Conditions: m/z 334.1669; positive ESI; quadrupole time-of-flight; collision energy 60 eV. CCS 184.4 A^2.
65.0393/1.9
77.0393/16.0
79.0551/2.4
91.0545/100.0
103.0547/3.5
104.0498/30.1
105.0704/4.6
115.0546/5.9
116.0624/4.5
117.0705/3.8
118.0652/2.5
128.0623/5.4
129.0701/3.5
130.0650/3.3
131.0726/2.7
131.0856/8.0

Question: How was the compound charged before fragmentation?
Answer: [M+H]+
Question: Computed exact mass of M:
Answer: 333.1590
Question: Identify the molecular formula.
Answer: C19H19N5O
Question: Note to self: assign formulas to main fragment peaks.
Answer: 131.0856 C10H11+; 128.0623 C10H8+; 117.0705 C9H9+; 116.0624 C9H8+; 115.0546 C9H7+; 105.0704 C8H9+; 91.0545 C7H7+; 77.0393 C6H5+
Question: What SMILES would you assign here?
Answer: CC1(c2ccccc2)CN(C(=O)Cn2nnnc2-c2ccccc2)C1
Question: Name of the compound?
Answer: 1-(3-methyl-3-phenylazetidin-1-yl)-2-(5-phenyl-1H-1,2,3,4-tetrazol-1-yl)ethan-1-one
